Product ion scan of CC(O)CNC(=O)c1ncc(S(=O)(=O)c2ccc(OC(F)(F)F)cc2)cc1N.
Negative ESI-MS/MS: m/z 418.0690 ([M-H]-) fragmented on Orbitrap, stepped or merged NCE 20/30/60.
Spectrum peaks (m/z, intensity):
84.990 (999, CF3O-), 108.033 (162), 224.983 (561, C7H4F3O3S-), 317.020 (885), 346.046 (193), 347.030 (155), 374.041 (300, C14H11F3N3O4S-), 418.068 (931, C16H15F3N3O5S-)
